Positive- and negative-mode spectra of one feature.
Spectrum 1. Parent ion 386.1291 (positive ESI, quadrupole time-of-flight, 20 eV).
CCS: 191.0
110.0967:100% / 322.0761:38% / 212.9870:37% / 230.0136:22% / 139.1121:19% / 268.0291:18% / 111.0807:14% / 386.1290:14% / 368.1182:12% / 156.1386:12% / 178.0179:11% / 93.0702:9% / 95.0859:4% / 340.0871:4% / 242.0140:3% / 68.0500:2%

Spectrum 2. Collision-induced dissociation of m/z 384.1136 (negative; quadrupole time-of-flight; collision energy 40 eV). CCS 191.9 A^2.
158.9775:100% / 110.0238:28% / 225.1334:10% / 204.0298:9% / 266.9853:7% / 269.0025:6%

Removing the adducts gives 385.1218 from 386.1291 as [M+H]+, 385.1209 from 384.1136 as [M-H]-.
{"formula": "C19H25Cl2NO3", "fragments": "from the [M+H]+ precursor, 322.0761 C17H18Cl2NO+, 230.0136 C10H10Cl2NO+, 212.9870 C10H7Cl2O+, 139.1121 C9H15O+, 110.0967 C7H12N+", "smiles": "CCOC1CC(O)(CNC(=O)C2CC2c2cccc(Cl)c2Cl)C1(C)C"}
